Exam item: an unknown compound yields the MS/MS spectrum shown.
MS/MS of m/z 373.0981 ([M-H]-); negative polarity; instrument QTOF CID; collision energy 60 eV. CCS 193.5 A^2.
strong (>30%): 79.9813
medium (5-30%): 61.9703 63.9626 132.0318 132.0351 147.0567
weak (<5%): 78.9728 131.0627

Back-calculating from [M-H]-, 373.0981 + 1.0073 yields a neutral mass of 374.1054 Da.
10 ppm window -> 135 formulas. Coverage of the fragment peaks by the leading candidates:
C10H18N10O2S2 -0.5 ppm, 100%
C12H21F3N4O2S2 -1.1 ppm, 89%
C17H18N4O4S +1.3 ppm, 100%
C14H19FN4O5S -1.7 ppm, 100%
C9H19F5N4O4S +1.8 ppm, 89%
Explained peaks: C17H18N4O4S ties C10H18N10O2S2. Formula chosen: C17H18N4O4S (+1.3 ppm, RDBE 11).
My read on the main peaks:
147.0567 C8H7N2O-, loss of C9H10N2O3S
79.9813 H2NO2S-, loss of C17H15N3O2
63.9626 O2S-, loss of C17H17N4O2
61.9703 NOS-, loss of C17H17N3O3
Give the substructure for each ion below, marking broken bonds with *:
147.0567 *n1c(=O)n(C)c2ccccc21
79.9813 *S(N)(=O)=O
On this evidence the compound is 2-(3-methyl-2-oxo-2,3-dihydro-1H-1,3-benzodiazol-1-yl)-N-[4-(sulfamoylmethyl)phenyl]acetamide (C17H18N4O4S), SMILES Cn1c(=O)n(CC(=O)Nc2ccc(CS(N)(=O)=O)cc2)c2ccccc21.
